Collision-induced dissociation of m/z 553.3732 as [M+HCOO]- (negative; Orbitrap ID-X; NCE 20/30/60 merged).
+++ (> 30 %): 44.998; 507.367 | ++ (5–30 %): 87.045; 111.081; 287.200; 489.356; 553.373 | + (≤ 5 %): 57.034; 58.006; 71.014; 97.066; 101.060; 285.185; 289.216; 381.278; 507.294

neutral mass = 508.3764
neutral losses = CH2O2 (formic acid from the adduct) to 507.367
formula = C30H52O6
np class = Terpenoids / Triterpenoids
smiles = C(O)C(CCC(O)C(C)(C)O)C1CCC2(C)C3=C(CC(O)C12C)C1(C)CC(O)C(O)C(C)(C)C1CC3
name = Fasciculol C
